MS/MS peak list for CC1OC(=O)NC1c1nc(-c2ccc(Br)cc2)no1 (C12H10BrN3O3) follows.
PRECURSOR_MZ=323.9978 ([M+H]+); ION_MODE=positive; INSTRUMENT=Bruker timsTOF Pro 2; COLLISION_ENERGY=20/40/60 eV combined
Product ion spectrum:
30-100%:
154.950; 172.088; 173.095; 194.956; 196.971; 222.951
5-30%:
100.040
Ion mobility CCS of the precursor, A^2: 173.5
